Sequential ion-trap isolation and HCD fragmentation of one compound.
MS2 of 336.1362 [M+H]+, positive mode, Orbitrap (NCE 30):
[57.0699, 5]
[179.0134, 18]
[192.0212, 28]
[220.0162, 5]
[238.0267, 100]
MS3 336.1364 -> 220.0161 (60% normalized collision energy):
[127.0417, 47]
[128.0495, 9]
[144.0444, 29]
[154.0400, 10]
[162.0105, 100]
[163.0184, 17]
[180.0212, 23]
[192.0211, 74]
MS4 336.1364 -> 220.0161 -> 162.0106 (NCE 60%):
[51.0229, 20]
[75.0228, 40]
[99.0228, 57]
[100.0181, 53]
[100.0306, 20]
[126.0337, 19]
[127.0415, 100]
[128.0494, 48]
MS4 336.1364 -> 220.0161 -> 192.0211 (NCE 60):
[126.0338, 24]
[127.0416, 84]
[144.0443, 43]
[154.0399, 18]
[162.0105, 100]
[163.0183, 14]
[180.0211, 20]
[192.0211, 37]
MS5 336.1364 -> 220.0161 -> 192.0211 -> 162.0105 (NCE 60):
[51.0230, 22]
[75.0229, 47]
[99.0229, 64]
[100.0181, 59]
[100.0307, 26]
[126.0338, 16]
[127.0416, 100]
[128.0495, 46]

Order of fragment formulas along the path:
C18H23ClNO3+ -(C7H16O)-> C11H7ClNO2+ -(C2H2O2)-> C9H5ClN+
C18H23ClNO3+ -(C7H16O)-> C11H7ClNO2+ -(CO)-> C10H7ClNO+ -(CH2O)-> C9H5ClN+
- Suggest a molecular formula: C18H22ClNO3
- Compound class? Benzene and substituted derivatives / Phenoxyacetic acid derivatives
- Elucidated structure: CCCCCC(C)OC(=O)COc1ccc(Cl)c2cccnc12
- Name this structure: Cloquintocet-mexyl
